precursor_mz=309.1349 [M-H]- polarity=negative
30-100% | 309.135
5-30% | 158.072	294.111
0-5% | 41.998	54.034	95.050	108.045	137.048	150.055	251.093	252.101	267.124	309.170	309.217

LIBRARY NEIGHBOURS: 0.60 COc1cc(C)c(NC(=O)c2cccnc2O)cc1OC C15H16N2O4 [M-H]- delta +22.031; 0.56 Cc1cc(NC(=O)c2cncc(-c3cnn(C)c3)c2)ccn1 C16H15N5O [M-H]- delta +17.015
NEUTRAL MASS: 310.1430
FORMULA: C17H18N4O2
FRAGMENTS: 294.111 C16H14N4O2-, 158.072 C9H8N3-, 150.055 C8H8NO2-
RDBE: 11
SMILES: Cc1cc(C(=O)NCc2cc(-c3ccncc3)nn2C)c(C)o1
INSTRUMENT: Orbitrap ID-X
COLLISION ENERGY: 20% (normalized)
